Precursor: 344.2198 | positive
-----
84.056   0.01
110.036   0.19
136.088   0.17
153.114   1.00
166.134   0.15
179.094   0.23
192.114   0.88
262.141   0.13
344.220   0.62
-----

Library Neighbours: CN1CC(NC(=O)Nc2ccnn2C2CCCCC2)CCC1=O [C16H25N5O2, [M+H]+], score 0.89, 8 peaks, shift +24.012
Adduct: [M+H]+
Candidate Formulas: C17H25N7O (+1.4 ppm), C12H25F4N7 (+5.1 ppm), C14H29N7OS (-8.5 ppm), C16H32F3NOS (-9.2 ppm), C17H30FN3OS (+9.2 ppm); 24 CHNOPSFCl formulas within 10 ppm
Formula: C17H25N7O
Smiles: C1CCCC(n2nccc2NC(=O)NC2CCCn3nc(C)nc32)C1
Instrument: Bruker timsTOF Pro 2
Collision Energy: 20 eV
Ccs: 186.0
